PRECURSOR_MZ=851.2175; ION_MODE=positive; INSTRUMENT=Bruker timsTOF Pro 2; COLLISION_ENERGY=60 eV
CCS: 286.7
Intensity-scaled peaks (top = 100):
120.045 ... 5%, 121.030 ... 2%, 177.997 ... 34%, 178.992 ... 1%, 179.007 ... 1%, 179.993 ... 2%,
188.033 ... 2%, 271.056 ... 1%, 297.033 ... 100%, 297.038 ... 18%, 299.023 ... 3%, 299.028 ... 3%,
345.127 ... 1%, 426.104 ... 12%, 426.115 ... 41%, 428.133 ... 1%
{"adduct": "[2M+H]+", "formula": "C21H19N3O5S", "fragments": "297.033 C15H9N2O3S+, 120.045 C7H6NO+", "rdbe": "14", "smiles": "O=C(Nc1ccc(C(=O)N2CCC(C(=O)O)CC2)cc1)c1ncoc1-c1cccs1"}
